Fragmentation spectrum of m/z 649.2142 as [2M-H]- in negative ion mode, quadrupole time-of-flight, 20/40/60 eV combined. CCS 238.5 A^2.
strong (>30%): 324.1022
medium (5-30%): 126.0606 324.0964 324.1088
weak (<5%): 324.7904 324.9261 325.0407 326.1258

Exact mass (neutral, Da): 325.1096. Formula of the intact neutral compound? C14H19N3O4S. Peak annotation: 324.1022 C14H18N3O4S-. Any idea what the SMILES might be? c1cccc(S(N)(=O)=O)c1CNC(=O)C1(C)CCC(=O)NC1.
